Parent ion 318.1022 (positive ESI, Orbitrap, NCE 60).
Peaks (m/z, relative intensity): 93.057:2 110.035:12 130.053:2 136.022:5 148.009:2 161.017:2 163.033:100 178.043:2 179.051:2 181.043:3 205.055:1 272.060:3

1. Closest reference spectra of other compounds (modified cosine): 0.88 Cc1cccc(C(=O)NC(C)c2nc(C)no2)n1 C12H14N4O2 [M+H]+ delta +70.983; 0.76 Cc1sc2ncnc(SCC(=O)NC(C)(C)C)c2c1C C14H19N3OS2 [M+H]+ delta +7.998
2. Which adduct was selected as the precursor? [M+H]+
3. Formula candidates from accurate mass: C14H15N5O2S (+0.9 ppm), C12H17FN3O4P (+2.7 ppm), C11H16FN5O3S (-2.7 ppm); 28 CHNOPSFCl formulas within 5 ppm
4. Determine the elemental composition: C14H15N5O2S
5. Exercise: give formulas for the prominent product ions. 272.060 C12H10N5OS+, 163.033 C8H7N2S+, 110.035 C4H4N3O+
6. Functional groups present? ester, thiophene, pyrazole, pyrimidine
7. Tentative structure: CCOC(=O)c1cnn(-c2ncnc3sc(C)c(C)c23)c1N
